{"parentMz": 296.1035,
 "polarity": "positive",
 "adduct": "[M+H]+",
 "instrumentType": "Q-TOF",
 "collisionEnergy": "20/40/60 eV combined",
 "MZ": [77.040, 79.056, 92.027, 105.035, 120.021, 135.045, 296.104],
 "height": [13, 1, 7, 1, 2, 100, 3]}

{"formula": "C16H13N3O3", "smiles": "COc1ccccc1C(=O)Nc1nonc1-c1ccccc1"}
